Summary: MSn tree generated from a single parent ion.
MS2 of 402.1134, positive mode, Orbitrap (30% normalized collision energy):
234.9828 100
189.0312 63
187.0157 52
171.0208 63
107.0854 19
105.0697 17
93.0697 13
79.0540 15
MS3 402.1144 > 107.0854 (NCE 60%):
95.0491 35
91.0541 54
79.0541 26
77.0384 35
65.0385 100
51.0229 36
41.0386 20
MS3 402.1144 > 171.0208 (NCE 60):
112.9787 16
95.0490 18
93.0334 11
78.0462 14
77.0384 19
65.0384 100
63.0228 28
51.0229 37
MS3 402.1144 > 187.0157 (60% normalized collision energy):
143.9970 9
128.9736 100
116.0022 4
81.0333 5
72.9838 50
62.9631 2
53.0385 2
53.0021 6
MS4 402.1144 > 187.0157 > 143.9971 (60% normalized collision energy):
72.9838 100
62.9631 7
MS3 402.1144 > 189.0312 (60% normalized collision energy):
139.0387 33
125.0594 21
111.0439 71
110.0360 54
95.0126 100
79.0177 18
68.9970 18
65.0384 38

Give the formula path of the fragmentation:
C18H25ClNO5S+ -(C10H14ClNO5S)-> C8H11+
C18H25ClNO5S+ -(C10H17NO3S)-> C8H8ClO2+
Q: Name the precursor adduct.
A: [M+H]+
Q: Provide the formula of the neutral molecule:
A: C18H24ClNO5S
Q: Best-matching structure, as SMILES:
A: COc1cc(Cl)c(S(=O)(=O)N2CC3(CCOCC3)C2C2CC2)cc1OC
